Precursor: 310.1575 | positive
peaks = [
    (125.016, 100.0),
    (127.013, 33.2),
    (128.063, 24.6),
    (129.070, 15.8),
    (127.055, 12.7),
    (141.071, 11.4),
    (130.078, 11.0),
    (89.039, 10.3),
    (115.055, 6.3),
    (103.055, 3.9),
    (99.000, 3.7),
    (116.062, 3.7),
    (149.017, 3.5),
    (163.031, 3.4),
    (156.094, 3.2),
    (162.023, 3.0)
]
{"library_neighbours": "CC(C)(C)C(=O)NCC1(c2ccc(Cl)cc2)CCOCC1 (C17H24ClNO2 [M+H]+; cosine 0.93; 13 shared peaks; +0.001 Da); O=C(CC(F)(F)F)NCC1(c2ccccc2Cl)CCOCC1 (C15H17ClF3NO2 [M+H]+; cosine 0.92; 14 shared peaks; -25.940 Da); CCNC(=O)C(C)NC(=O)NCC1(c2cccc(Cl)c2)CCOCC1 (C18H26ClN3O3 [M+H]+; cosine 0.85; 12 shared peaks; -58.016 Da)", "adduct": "[M+H]+", "formula": "C17H24ClNO2", "smiles": "O1CCC(CNC(=O)CC(C)C)(c2ccc(Cl)cc2)CC1", "instrument": "Bruker timsTOF Pro 2", "collision_energy": "60 eV", "ccs": "175.3"}
